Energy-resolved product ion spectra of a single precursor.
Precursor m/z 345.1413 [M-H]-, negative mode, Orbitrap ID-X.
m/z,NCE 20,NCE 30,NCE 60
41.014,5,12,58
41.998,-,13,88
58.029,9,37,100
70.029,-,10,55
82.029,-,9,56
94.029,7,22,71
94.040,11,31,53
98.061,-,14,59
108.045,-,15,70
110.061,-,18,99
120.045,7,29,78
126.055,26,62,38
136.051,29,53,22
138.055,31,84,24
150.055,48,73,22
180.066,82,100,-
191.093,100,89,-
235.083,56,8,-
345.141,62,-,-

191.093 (C9H11N4O-) is most intense at low collision energy but is overtaken by 58.029 (C2H4NO-) at high collision energy.
What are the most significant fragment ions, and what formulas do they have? 235.083 C10H11N4O3-; 191.093 C9H11N4O-; 180.066 C9H10NO3-; 150.055 C8H8NO2-; 138.055 C7H8NO2-; 136.051 C6H6N3O-; 126.055 C6H8NO2-; 120.045 C7H6NO-
Anyone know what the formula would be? C13H22N4O7
Translate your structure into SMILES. COC(C(O)CO)C1OC(C(=O)O)=CC(N=C(N)N)C1NC(C)=O
What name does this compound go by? Laninamivir
